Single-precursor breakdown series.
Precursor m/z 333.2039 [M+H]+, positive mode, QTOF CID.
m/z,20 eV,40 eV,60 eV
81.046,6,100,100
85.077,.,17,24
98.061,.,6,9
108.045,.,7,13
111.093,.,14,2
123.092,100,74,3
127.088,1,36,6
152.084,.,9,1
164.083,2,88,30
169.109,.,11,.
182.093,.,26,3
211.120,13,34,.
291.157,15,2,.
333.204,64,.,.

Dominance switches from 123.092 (C7H11N2+) to 81.046 (C4H5N2+) across the collision energy range.
Q: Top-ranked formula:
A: C16H24N6O2
Q: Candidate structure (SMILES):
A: CC(=O)NC1(c2nc(C)no2)CCN(Cc2cncn2C(C)C)C1
